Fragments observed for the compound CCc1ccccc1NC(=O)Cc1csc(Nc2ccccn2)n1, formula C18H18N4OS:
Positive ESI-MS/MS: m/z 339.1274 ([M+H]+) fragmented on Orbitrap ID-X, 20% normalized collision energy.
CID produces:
s [over 30%]: 339.1267 [C18H19N4OS+]	190.0432 [C9H8N3S+] | m [5 to 30%]: 218.0381 [C10H8N3OS+]	148.0754 [C9H10NO+] | w [up to 5%]: 321.1165 [C18H17N4S+]
